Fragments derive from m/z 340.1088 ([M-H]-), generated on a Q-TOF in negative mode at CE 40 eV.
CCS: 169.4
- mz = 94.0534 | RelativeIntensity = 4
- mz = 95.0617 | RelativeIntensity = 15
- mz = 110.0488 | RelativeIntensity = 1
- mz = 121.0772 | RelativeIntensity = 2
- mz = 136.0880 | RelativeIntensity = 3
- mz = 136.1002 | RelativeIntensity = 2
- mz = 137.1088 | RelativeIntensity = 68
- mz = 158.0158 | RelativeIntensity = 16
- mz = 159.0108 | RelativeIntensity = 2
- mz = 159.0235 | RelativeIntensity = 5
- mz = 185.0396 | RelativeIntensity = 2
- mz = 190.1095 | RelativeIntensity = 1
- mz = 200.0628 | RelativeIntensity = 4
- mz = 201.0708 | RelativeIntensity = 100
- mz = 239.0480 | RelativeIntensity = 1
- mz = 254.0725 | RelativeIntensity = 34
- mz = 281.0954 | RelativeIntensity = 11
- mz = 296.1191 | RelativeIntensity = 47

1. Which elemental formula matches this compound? C13H19N5O4S
2. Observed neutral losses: CO2 (carbon dioxide) to 296.1191
3. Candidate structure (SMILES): C(=O)(O)c1c(NS(=O)(=O)c2c(C)nn(C(C)C)c2C)cnn1C
